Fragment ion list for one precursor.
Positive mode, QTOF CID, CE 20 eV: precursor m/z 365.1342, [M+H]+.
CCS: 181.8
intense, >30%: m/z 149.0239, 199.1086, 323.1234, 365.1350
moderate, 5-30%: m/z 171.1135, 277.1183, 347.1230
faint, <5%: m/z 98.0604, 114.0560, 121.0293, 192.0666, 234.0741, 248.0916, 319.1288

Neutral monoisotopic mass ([M+H]+): 365.1342 - 1.0073 = 364.1269 Da
Within 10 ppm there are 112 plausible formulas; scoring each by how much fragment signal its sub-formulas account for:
C17H20N2O7 -0.3 ppm, 100%
C11H21N6O6P +2.5 ppm, 100%
C9H26FN6O2PS2 -3.0 ppm, 100%
C9H23F2N6O3PS +3.1 ppm, 100%
C18H21FN2O3S +3.4 ppm, 100%
Tied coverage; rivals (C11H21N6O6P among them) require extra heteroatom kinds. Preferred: C17H20N2O7, -0.3 ppm, RDBE 9.
Candidate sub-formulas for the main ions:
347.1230 C17H19N2O6+, loss of water (H2O)
323.1234 C15H19N2O6+, loss of ketene (C2H2O)
277.1183 C14H17N2O4+, loss of C3H4O3
199.1086 C9H15N2O3+, loss of C8H6O4
171.1135 C8H15N2O2+, loss of C9H6O5
149.0239 C8H5O3+, loss of C9H16N2O4
114.0560 C5H8NO2+, loss of C12H13NO5
98.0604 C5H8NO+, loss of C12H13NO6
Annotated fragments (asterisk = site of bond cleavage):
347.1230 *C(=O)CN(CC1CN(C(=O)c2ccc3c(c2)OCO3)CCO1)C(C)=O
323.1234 *N(CC(=O)O)CC1CN(C(=O)c2ccc3c(c2)OCO3)CCO1
277.1183 *CN(*)CC1CN(C(=O)c2ccc3c(c2)OCO3)CCO1
171.1135 *CN(CC1CN(*)CCO1)C(C)=O
Structure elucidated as CC(=O)N(CC(=O)O)CC1CN(C(=O)c2ccc3c(c2)OCO3)CCO1; its formula is C17H20N2O7.
